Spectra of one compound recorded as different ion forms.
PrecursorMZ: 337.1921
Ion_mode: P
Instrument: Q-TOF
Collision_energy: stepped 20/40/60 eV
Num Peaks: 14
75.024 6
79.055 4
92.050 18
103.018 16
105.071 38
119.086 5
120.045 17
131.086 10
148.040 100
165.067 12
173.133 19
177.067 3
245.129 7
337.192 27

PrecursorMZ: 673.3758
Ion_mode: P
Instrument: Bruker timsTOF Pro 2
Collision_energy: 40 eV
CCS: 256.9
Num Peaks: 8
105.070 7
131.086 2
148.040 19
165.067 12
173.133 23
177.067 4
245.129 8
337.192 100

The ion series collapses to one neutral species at 336.1848 from 337.1921 as [M+H]+, 336.1843 from 673.3758 as [2M+H]+.
FORMULA: C21H24N2O2
FRAGMENTS: from the [2M+H]+ precursor, 337.192 C21H25N2O2+; 245.129 C14H17N2O2+; 173.133 C13H17+; 165.067 C8H9N2O2+; 148.040 C8H6NO2+
SMILES: Cc1ccc(C2C(C)CCCN2C(=O)c2cccc(C(N)=O)c2)cc1
